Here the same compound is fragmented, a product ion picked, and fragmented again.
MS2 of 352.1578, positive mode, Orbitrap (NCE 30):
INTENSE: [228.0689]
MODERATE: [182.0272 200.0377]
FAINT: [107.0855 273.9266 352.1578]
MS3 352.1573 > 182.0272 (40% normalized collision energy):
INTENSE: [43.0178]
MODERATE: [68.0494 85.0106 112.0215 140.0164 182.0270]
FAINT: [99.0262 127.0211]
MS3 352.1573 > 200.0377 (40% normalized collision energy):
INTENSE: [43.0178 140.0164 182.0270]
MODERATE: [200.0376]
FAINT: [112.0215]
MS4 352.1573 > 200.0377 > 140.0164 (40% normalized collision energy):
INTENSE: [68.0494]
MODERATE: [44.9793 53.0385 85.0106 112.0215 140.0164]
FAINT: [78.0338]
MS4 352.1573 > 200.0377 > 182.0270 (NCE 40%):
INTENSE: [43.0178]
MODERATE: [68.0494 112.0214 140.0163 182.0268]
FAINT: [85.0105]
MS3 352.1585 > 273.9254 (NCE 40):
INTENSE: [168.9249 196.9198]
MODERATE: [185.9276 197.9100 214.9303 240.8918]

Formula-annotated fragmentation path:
C18H26NO4S+ -(C10H18O2)-> C8H8NO2S+
C18H26NO4S+ -(C10H16O)-> C8H10NO3S+ -(C2H4O2)-> C6H6NOS+
C18H26NO4S+ -(C10H16O)-> C8H10NO3S+ -(H2O)-> C8H8NO2S+
Question: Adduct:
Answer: [M+H]+
Question: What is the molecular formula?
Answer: C18H25NO4S
Question: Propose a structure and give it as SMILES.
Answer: CCOC(=O)c1c(NC(=O)CCC2CCCC2)sc(C(C)=O)c1C
